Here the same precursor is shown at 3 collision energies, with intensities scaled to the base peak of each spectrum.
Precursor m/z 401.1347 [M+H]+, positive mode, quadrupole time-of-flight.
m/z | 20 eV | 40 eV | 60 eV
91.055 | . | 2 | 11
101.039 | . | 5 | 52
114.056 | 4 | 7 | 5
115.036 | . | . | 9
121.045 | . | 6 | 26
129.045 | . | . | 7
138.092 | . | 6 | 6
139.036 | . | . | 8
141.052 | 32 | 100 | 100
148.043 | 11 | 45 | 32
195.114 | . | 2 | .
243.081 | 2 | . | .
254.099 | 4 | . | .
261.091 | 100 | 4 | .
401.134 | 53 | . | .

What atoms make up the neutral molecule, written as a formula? C18H22F2N2O4S. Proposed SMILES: CC(c1ccc(F)c(F)c1)N(C)C(=O)C1CC(=O)N(C2CCS(=O)(=O)C2)C1.
